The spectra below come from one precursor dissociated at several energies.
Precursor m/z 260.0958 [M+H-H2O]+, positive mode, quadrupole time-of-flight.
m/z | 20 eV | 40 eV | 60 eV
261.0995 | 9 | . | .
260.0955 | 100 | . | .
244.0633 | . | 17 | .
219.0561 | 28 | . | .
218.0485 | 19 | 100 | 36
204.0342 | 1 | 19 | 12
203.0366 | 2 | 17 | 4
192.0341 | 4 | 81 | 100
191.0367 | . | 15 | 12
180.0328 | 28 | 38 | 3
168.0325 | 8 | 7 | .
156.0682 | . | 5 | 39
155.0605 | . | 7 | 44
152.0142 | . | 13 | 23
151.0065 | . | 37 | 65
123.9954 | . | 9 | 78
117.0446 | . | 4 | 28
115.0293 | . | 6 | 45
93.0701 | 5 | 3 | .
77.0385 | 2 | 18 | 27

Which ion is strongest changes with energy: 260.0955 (C14H15ClN3+) at the low end, 192.0341 (C9H7ClN3+) at the high end.
Question: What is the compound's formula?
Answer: C14H16ClN3O
Question: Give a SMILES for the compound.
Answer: Cc1c(Cl)cnc(N2CCC(O)(C3CC3)C2)c1C#N
